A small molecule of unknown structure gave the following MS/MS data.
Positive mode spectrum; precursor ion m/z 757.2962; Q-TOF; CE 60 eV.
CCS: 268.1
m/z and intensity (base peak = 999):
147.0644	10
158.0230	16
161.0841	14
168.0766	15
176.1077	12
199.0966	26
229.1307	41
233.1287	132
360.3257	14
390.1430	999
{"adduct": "[2M+Na]+", "formula": "C20H21N3O4", "smiles": "c1c(C)cc(C)c(NC(=O)CN(C)C(=O)c2cc(-c3ccco3)on2)c1C"}
